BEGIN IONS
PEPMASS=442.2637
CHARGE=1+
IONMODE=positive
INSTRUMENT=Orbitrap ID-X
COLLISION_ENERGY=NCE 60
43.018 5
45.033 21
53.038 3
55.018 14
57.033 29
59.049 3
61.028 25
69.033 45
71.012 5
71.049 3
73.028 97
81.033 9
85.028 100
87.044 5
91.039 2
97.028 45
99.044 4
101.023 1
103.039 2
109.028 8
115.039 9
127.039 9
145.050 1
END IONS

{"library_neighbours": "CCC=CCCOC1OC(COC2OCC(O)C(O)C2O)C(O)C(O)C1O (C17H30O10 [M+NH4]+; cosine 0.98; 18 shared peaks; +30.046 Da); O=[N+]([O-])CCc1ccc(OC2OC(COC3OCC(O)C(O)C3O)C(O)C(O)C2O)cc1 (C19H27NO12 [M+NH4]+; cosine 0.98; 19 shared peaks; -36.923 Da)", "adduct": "[M+NH4]+", "formula": "C19H36O10", "precursor_ion": "C19H40NO10+", "fragments": "97.028 C5H5O2+; 85.028 C4H5O2+; 73.028 C3H5O2+; 69.033 C4H5O+; 61.028 C2H5O2+; 57.033 C3H5O+; 55.018 C3H3O+; 45.033 C2H5O+", "class": "Fatty acyl glycosides", "groups": "alcohol, glycoside, long alkyl chain", "name": "(2R,3R,4S,5S,6R)-2-octoxy-6-[[(2S,3R,4S,5R)-3,4,5-trihydroxyoxan-2-yl]oxymethyl]oxane-3,4,5-triol", "smiles": "CCCCCCCCOC1OC(COC2OCC(O)C(O)C2O)C(O)C(O)C1O", "main_genus": "Rhodiola"}
